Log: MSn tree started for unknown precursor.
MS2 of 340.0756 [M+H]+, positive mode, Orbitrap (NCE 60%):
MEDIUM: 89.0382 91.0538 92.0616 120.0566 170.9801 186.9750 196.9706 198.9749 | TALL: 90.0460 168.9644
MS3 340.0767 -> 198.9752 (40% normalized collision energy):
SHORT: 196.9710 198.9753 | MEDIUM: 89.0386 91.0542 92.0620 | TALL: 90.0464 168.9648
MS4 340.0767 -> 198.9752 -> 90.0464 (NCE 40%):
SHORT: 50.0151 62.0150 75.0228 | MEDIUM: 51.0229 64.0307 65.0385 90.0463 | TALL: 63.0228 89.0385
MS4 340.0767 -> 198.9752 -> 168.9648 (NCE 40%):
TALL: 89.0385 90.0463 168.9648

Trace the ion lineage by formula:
C13H19BrN5O+ -(C5H11N5)-> C8H8BrO+ -(CH2BrO)-> C7H6+
C13H19BrN5O+ -(C5H11N5)-> C8H8BrO+ -(CH2O)-> C7H6Br+
{"formula": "C13H18BrN5O", "smiles": "CCCCn1nnc(NCc2cc(Br)ccc2OC)n1"}
